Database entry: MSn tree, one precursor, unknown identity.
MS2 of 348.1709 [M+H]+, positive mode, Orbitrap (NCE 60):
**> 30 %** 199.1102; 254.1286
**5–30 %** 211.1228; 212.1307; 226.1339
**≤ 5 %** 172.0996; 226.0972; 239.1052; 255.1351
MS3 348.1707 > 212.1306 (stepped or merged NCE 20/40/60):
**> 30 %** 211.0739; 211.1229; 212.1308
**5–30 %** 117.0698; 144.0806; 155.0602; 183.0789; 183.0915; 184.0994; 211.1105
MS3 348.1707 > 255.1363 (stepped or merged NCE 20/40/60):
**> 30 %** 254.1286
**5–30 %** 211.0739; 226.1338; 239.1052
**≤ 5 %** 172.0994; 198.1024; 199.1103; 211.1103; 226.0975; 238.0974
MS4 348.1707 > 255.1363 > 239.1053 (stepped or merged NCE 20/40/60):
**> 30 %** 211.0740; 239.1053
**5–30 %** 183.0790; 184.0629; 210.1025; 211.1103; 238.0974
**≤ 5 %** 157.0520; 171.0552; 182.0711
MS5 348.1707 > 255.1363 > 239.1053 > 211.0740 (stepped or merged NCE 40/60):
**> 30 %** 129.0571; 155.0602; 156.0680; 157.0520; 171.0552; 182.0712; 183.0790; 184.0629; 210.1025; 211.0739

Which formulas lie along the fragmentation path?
C21H22N3O2+ -(C6H5O)-> C15H17N3O+ -(CH4)-> C14H13N3O+ -(C2H4)-> C12H9N3O+
- From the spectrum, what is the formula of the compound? C21H21N3O2
- Resolved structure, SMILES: N(C(=O)C(C)Oc1ccccc1)c1cccc(-c2cnc3n2CCC3)c1
